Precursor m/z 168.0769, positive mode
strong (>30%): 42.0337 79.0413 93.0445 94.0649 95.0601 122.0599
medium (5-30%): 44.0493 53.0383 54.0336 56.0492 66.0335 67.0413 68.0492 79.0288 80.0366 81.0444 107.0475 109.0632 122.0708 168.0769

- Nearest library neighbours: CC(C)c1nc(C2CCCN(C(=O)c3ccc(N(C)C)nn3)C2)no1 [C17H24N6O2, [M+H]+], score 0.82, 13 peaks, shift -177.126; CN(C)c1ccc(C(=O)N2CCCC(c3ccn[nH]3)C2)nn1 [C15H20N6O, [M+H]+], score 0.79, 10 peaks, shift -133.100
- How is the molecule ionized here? [M+H]+
- Calculate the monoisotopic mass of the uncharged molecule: 167.0695
- What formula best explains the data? C7H9N3O2
- The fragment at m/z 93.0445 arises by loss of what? C2H5NO2
- Substructures: carboxylic acid
- Predicted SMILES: CN(C)c1ccc(C(=O)O)nn1
- Instrument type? Orbitrap ID-X
- CE: NCE 45%
